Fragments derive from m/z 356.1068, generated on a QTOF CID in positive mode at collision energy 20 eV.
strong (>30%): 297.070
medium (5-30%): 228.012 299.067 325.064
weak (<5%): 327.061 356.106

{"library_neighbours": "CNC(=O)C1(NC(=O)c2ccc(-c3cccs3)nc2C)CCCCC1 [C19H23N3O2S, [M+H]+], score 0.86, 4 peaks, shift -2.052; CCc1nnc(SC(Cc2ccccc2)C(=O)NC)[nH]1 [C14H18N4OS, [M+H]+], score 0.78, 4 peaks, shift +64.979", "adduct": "[M+H]+", "formula": "C18H17N3O3S", "smiles": "CNC(=O)C1CCCN1C(=O)c1csc(-c2cc3ccccc3o2)n1"}
